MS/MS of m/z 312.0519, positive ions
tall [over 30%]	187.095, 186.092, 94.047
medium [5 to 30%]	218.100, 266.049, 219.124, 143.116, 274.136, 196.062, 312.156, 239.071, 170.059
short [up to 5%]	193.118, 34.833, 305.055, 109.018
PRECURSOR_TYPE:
[M+H]+
Anyone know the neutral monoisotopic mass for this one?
311.0439
Which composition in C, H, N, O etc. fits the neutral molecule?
C11H12F3NO4S
Give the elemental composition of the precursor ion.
C11H13F3NO4S+
Translate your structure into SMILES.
Cc1ccc(S(=O)(=O)NC(CC(F)F)C(=O)O)cc1F
Which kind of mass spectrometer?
Bruker timsTOF Pro 2
CE:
20 eV
Collision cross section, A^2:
170.8
